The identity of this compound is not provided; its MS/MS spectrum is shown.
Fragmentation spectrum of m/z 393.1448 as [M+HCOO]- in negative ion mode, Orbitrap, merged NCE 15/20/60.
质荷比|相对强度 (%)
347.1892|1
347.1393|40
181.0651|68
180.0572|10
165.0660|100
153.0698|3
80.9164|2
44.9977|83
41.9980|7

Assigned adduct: [M+HCOO]-. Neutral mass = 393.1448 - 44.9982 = 348.1466 Da.
Within 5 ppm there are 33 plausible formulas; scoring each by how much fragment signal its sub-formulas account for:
C16H21ClN6O +0.2 ppm, 86%
C15H21N6O2P +0.7 ppm, 86%
C21H20N2O3 -2.3 ppm, 99%
C12H22FN6O3P -2.6 ppm, 98%
C14H20N8OS -4.3 ppm, 99%
Equal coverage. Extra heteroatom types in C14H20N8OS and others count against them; C21H20N2O3 stands (-2.3 ppm, RDBE 13).
The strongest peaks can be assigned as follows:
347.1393 C21H19N2O3-, loss of formic acid from the adduct (CH2O2)
181.0651 C13H9O-, loss of C9H12N2O4
180.0572 C13H8O-, loss of C9H13N2O4
165.0660 C8H9N2O2-, loss of C14H12O3
41.9980 CNO-, loss of C21H21NO4; cyanate
Bond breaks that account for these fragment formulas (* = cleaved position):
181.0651 *C1c2ccccc2Oc2ccccc21
180.0572 *C1c2ccccc2Oc2ccccc21
165.0660 *C(=O)NCC(O)c1cccn1C
The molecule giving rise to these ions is Cn1cccc1C(O)CNC(=O)C1c2ccccc2Oc2ccccc21 (C21H20N2O3).
